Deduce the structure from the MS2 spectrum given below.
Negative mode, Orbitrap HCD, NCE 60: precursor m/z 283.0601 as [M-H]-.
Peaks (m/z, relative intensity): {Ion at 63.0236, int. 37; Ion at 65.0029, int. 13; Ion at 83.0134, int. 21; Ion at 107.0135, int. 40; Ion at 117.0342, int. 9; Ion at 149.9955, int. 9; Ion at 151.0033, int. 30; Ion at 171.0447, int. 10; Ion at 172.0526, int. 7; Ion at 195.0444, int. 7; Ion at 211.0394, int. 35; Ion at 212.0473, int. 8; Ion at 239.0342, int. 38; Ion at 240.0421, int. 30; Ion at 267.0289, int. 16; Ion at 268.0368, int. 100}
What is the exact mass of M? 284.0685
Molecular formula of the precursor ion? C16H11O5-
List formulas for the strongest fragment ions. 268.0368 C15H8O5-; 240.0421 C14H8O4-; 239.0342 C14H7O4-; 151.0033 C7H3O4-; 63.0236 C5H3-
What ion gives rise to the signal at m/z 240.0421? C14H8O4-
What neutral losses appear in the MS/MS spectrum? CH3 (a methyl radical) to 268.0368
Any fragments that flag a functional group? 151.0033 = flavonoid A-ring RDA ion (1,3A-)
From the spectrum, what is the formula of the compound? C16H12O5
Determine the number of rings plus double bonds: 11
Into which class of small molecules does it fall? Flavonoids / O-methylated flavonoids
Natural-product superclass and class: Shikimates and Phenylpropanoids > Flavonoids > Flavones
What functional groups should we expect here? phenol, methoxy, benzene ring
Putative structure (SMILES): COc1ccc(-c2cc(=O)c3c(O)cc(O)cc3o2)cc1
Title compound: acacetin
Which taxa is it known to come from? Ginkgo biloba, Carthamus tinctorius, Volkameria inermis and others
